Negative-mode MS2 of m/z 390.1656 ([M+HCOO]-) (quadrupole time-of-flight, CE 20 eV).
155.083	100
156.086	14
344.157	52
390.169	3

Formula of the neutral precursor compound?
C16H22F3N3O2
Structure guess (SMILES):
CN(Cc1ccccc1C(F)(F)F)C(=O)C(NC(N)=O)C(C)(C)C
Exam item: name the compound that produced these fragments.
2-(carbamoylamino)-N,3,3-trimethyl-N-{[2-(trifluoromethyl)phenyl]methyl}butanamide
